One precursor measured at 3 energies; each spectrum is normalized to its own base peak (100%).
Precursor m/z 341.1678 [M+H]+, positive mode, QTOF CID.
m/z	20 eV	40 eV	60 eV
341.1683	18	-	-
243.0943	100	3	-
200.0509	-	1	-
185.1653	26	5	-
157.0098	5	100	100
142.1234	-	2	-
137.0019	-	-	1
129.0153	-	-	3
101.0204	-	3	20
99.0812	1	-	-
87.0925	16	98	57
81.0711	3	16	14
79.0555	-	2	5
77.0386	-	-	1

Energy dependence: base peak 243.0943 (C11H13F2N2O2+) at low CE -> 157.0098 (C7H3F2O2+) at high CE.
Question: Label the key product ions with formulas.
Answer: 243.0943 C11H13F2N2O2+, 185.1653 C10H21N2O+, 157.0098 C7H3F2O2+, 101.0204 C5H3F2+, 87.0925 C4H11N2+, 81.0711 C6H9+
Question: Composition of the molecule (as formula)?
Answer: C17H22F2N2O3
Question: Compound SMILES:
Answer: CC(C)CCC(=O)N1CCN(C(=O)c2c(O)cc(F)cc2F)CC1
